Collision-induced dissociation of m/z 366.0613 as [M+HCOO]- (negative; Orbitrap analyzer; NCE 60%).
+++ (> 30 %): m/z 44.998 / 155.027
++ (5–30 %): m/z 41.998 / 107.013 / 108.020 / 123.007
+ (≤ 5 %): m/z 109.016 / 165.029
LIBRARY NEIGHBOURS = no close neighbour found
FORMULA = C13H12ClN5O3
PRECURSOR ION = C14H13ClN5O5-
FRAGMENTS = 155.027 C8H8ClO-, 109.016 C3HN4O-
RDBE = 10
GROUPS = benzene ring, aryl chloride
SMILES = Cc1cc(OCc2nc(-c3nonc3N)no2)cc(C)c1Cl
